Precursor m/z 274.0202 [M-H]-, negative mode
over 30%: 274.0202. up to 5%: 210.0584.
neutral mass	275.0286
formula	C10H13NO4S2
precursor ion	C10H12NO4S2-
groups	sulfone, sulfonamide, benzene ring
name	meticrane
smiles	Cc1cc2c(cc1S(N)(=O)=O)S(=O)(=O)CCC2
instrument	Orbitrap ID-X
collision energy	NCE 20%
